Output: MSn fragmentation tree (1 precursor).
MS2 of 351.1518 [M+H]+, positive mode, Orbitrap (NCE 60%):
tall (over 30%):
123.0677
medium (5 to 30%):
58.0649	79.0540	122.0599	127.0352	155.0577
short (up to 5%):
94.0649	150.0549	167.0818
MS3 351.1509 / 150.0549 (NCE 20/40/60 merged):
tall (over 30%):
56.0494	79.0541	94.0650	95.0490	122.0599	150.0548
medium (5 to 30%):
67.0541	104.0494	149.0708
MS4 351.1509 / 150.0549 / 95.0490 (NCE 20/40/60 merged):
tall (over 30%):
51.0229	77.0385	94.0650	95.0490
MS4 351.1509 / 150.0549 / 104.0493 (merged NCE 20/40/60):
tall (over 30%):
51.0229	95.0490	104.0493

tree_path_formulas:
C18H21F2N2O3+, minus C10H13F2NO gives C8H8NO2+, minus C2HNO gives C6H7O+
C18H21F2N2O3+, minus C10H13F2NO gives C8H8NO2+, minus CH2O2 gives C7H6N+
- Chemical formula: C18H20F2N2O3
- What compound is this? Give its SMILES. CCc1cc(C(=O)NC(CC)C(O)c2c(F)cccc2F)cc(=O)[nH]1
